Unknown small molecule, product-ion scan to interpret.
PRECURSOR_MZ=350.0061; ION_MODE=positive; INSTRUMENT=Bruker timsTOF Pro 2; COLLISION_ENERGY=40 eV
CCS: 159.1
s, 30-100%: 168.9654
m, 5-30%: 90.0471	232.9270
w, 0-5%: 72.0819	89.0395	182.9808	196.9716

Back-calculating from [M+H]+, 350.0061 - 1.0073 yields a neutral mass of 348.9988 Da.
The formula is C12H16BrNO4S (+1.4 ppm, RDBE 5).
Fragment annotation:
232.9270 C7H6BrO2S+, loss of C5H11NO2
168.9654 C7H6Br+, loss of C5H11NO4S
90.0471 C7H6+, loss of C5H11BrNO4S
89.0395 C7H5+, loss of C5H12BrNO4S
Fragment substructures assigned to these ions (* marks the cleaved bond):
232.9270 *S(=O)(=O)c1cccc(C)c1Br
168.9654 *c1cccc(C)c1Br
90.0471 *c1cccc(C)c1*
89.0395 *c1cccc(C)c1*
Verdict: 2-(N-propyl-2-bromo-3-methylbenzenesulfonamido)acetic acid, formula C12H16BrNO4S, SMILES c1(C)cccc(S(=O)(=O)N(CCC)CC(=O)O)c1Br.
